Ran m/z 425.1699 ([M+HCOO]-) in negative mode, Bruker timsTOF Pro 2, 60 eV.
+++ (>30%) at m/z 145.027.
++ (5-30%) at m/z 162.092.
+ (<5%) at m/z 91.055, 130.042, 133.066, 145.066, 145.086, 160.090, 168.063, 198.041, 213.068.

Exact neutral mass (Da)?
380.1712
Deduce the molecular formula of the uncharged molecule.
C20H23F3N2O2
Assign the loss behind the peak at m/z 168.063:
C12H16FNO4
Structure, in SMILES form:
CC(NC(=O)NCC(O)CCc1ccccc1)c1ccc(C(F)(F)F)cc1
